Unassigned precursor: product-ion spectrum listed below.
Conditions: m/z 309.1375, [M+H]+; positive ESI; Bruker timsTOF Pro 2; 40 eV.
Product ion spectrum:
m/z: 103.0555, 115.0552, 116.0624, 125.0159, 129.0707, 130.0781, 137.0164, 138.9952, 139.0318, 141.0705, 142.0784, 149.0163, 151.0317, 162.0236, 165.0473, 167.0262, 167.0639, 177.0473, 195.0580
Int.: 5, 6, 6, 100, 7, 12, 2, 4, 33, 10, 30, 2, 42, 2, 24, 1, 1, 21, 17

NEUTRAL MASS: 308.1292
DIAGNOSTIC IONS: 125.0159 = chlorobenzyl
FORMULA: C16H21ClN2O2
RDBE: 7
GROUPS: amide; primary amine; benzene ring; pyrrolidine; aryl chloride
SMILES: NC1CCN(C(=O)C2(c3ccccc3Cl)CCOCC2)C1
NAME: (3R)-1-[4-(2-chlorophenyl)oxane-4-carbonyl]pyrrolidin-3-amine
